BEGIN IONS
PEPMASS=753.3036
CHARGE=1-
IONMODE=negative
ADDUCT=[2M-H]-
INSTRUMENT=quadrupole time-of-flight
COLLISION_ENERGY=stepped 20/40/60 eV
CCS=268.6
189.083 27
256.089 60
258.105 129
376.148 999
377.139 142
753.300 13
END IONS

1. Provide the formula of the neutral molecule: C19H21F2N3O3
2. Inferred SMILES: CC(C)(C)n1cc(C(=O)N2CCC(C(=O)O)C2)c(-c2ccc(F)cc2F)n1
